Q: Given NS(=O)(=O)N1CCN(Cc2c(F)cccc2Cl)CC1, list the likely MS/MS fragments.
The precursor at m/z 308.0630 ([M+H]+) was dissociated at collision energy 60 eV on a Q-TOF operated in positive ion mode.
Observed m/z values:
short: 83.029 116.990
medium: 85.076 [C4H9N2+] 107.030 [C7H4F+] 108.037 [C7H5F+]
tall: 143.006 [C7H5ClF+]
CCS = 161.2
